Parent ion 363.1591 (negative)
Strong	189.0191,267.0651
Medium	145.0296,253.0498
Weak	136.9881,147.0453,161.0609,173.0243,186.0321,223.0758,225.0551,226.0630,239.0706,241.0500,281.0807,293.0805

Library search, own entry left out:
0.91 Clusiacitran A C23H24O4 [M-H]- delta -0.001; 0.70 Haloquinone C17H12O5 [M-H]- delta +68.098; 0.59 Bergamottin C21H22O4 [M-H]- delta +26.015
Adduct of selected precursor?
[M-H]-
Assigned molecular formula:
C23H24O4
Assign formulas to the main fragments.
281.0807 C17H13O4-, 267.0651 C16H11O4-, 253.0498 C15H9O4-, 239.0706 C15H11O3-, 223.0758 C15H11O2-
What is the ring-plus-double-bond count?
12
Class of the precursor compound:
Benzene and substituted derivatives / Benzophenones
Metabolite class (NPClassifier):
Polyketides / Phloroglucinols
Which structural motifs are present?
ketone; phenol; benzene ring
What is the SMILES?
CC12CCC3C1C(c1c(cc(O)c(C(=O)c4ccccc4)c1O)O2)C3(C)C
Name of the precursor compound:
Clusiacyclol A
MS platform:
Orbitrap ID-X
Collision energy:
60% (normalized)
